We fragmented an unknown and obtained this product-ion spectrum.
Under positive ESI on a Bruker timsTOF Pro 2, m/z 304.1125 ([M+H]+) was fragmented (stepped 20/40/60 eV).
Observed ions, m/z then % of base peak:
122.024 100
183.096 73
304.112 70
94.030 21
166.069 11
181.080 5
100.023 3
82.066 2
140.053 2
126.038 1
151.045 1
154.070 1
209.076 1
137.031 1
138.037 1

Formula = C15H17N3O2S
Smiles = Cc1csc(C2CCN(C(=O)c3ccc(O)nc3)CC2)n1
Name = 5-[4-(4-methyl-1,3-thiazol-2-yl)piperidine-1-carbonyl]pyridin-2-ol
